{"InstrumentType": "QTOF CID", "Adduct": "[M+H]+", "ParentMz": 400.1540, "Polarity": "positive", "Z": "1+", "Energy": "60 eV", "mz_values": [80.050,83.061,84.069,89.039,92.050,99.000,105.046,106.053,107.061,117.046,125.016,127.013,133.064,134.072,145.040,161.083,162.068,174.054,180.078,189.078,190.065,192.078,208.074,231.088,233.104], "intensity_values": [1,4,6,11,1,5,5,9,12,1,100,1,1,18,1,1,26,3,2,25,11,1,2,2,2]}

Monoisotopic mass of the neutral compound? 399.1462. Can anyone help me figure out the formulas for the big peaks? 134.072 C7H8N3+; 125.016 C7H6Cl+; 107.061 C6H7N2+. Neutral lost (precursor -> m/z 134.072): C13H15ClN2O2. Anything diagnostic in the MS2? 125.016 = chlorobenzyl. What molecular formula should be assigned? C20H22ClN5O2. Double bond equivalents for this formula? 12. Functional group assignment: amide; tertiary amine; benzene ring; pyridine; piperazine; pyrazole; aryl chloride. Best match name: 4-{4-[(3-chlorophenyl)methyl]piperazine-1-carbonyl}-1,6-dimethyl-1H,2H,3H-pyrazolo[3,4-b]pyridin-3-one. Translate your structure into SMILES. Cc1cc(C(=O)N2CCN(Cc3cccc(Cl)c3)CC2)c2c(=O)[nH]n(C)c2n1.
